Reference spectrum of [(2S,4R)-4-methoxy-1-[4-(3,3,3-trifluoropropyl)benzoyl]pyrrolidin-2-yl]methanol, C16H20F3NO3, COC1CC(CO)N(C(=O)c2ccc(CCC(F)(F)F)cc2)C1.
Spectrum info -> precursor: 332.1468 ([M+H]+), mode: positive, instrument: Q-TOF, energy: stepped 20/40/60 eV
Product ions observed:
82.0666  2; 109.0459  48; 114.0924  14; 173.0582  7; 201.0536  100; 332.1482  41
Ion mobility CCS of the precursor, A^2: 176.5
